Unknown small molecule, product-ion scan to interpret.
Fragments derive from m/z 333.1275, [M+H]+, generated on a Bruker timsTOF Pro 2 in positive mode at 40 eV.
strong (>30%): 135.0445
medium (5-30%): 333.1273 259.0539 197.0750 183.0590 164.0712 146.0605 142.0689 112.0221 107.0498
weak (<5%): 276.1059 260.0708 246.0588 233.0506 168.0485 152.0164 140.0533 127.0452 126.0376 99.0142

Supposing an [M+H]+ ion, M works out to 333.1275 - 1.0073 = 332.1202 Da.
formula_candidates=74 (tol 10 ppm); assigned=C17H20N2O3S; error=+2.3 ppm; rdbe=9
Fragments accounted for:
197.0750 C9H13N2OS+, loss of C8H8O2
183.0590 C8H11N2OS+, loss of C9H10O2
164.0712 C9H10NO2+, loss of C8H11NOS
146.0605 C9H8NO+, loss of C8H13NO2S
142.0689 C7H12NS+, loss of C10H9NO3
135.0445 C8H7O2+, loss of C9H14N2OS
107.0498 C7H7O+, loss of C10H14N2O2S
Observed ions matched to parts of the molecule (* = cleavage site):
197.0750 *N(C)C(=O)c1scnc1C(C)(C)C
164.0712 *N(C)Cc1ccc(C(=O)O)cc1
142.0689 *c1scnc1C(C)(C)C
135.0445 *Cc1ccc(C(=O)O)cc1
Identified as s1cnc(C(C)(C)C)c1C(=O)N(C)Cc1ccc(C(=O)O)cc1 (molecular formula C17H20N2O3S).
